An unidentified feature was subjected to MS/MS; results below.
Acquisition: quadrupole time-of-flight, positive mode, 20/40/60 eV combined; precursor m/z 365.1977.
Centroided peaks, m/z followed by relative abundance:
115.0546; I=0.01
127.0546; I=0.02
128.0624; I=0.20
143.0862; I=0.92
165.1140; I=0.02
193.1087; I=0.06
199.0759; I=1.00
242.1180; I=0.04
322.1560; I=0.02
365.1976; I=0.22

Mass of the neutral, [M+H]+ basis: 365.1977 - 1.0073 = 364.1904 Da
There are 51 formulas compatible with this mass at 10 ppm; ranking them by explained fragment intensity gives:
C21H24N4O2 +1.4 ppm, 100%
C18H25FN4O3 -1.8 ppm, 99%
C18H28N4O2S -7.9 ppm, 99%
C12H26FN8O2P +1.1 ppm, 98%
C19H29N2O3P -3.2 ppm, 95%
Result: C21H24N4O2 (+1.4 ppm, RDBE 12). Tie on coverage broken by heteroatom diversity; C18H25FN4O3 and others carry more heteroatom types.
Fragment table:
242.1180 C15H16NO2+, loss of C6H9N3
199.0759 C13H11O2+, loss of C8H14N4
193.1087 C9H13N4O+, loss of C12H12O
143.0862 C11H11+, loss of C10H14N4O2
128.0624 C10H8+, loss of C11H17N4O2
The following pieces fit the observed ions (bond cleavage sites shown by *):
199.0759 *C(=O)c1ccc(-c2ccc(CC)cc2)o1
193.1087 *C(=O)N1CCN(c2cnn(C)c2)CC1
Structure: c1cc(CC)ccc1-c1ccc(C(=O)N2CCN(c3cnn(C)c3)CC2)o1 (C21H24N4O2).
